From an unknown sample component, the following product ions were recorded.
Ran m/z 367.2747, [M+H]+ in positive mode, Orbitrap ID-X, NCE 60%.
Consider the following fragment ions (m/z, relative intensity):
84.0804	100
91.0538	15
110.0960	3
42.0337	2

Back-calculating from [M+H]+, 367.2747 - 1.0073 yields a neutral mass of 366.2674 Da.
The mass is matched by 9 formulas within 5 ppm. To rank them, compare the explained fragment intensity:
C24H34N2O +0.8 ppm, 100%
C21H35FN2O2 -2.3 ppm, 100%
C19H34F4N2 +4.4 ppm, 87%
Parsimony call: C24H34N2O (+0.8 ppm, RDBE 9) beats C21H35FN2O2, which covers the fragments equally but needs more heteroatom kinds.
Major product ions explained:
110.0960 C7H12N+, loss of C17H23NO
91.0538 C7H7+, loss of C17H28N2O; benzyl/tropylium
84.0804 C5H10N+, loss of C19H25NO
Output: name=bepridil; formula=C24H34N2O; smiles=c1ccc(N(Cc2ccccc2)CC(COCC(C)C)N2CCCC2)cc1
What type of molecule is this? Phenylmethylamines
